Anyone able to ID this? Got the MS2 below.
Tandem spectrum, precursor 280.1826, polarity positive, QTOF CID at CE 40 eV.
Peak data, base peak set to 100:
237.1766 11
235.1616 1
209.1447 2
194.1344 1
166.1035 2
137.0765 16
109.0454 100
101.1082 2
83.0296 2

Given [M+H]+, one obtains M = 280.1826 - 1.0073 = 279.1753 Da.
Mass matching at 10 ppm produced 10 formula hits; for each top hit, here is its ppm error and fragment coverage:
C15H22FN3O +2.3 ppm, 100%
C8H19F2N9 +7.8 ppm, 19%
C10H25N5O2S +8.7 ppm, 14%
m/z 237.1766 fits C15H22FN3O (as C14H22FN2+) and rules out C8H19F2N9.
Consensus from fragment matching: C15H22FN3O (+2.3 ppm error, RDBE 6).
Interpreting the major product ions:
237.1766 C14H22FN2+, loss of isocyanic acid (CHNO)
137.0765 C9H10F+, loss of C6H13N3O
109.0454 C7H6F+, loss of C8H17N3O; fluorobenzyl
Structural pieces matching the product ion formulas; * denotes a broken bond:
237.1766 *N1CCCN(CC(C)c2ccc(F)cc2)CC1
137.0765 *CC(C)c1ccc(F)cc1
109.0454 *C(*)c1ccc(F)cc1
Assigned: 4-[2-(4-fluorophenyl)propyl]-1,4-diazepane-1-carboxamide / C15H22FN3O / c1cc(C(C)CN2CCCN(C(N)=O)CC2)ccc1F
